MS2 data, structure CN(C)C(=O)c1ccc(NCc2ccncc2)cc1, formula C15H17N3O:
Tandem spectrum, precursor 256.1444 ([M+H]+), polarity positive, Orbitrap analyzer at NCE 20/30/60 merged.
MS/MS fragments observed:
m/z, Int.
65.0385, 0.04
72.0442, 0.17
80.0493, 0.05
92.0494, 0.25
93.0571, 0.23
119.0365, 0.03
120.0442, 0.04
167.0730, 0.02
168.0682, 0.07
182.0838, 0.03
211.0868, 1.00
256.1450, 0.20
